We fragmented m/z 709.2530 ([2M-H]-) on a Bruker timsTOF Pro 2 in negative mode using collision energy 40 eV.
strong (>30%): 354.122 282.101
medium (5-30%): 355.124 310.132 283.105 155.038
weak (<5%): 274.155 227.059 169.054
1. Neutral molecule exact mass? 355.1299
2. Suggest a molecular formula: C16H22ClN3O4
3. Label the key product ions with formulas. 354.122 C16H21ClN3O4-; 282.101 C13H17ClN3O2-; 155.038 C7H8ClN2-
4. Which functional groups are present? carboxylic acid; amide; pyrimidine; aryl chloride
5. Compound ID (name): 3-{1-[5-chloro-2-(propan-2-yl)pyrimidin-4-yl]-N-(oxan-4-yl)formamido}propanoic acid
6. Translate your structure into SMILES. CC(C)c1ncc(Cl)c(C(=O)N(CCC(=O)O)C2CCOCC2)n1
